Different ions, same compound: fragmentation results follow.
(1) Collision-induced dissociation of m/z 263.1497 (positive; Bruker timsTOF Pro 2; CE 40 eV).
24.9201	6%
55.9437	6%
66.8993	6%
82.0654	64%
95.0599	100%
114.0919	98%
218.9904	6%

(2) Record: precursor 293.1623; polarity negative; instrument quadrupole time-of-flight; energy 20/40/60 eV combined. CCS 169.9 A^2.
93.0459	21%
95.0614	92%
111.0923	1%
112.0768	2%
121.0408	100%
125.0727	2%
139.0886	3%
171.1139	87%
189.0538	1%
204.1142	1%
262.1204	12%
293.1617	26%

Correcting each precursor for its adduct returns 294.1686 from 263.1497 as [M+H-CH3OH]+, 294.1696 from 293.1623 as [M-H]-.
{"formula": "C14H22N4O3", "fragments": "from the [M-H]- precursor, 262.1204 C13H16N3O3-; 171.1139 C8H15N2O2-; 121.0408 C6H5N2O-; 95.0614 C5H7N2-; 93.0459 C5H5N2-", "smiles": "CNC(=O)C1(COC)CCCN1C(=O)Cc1cc(C)[nH]n1"}
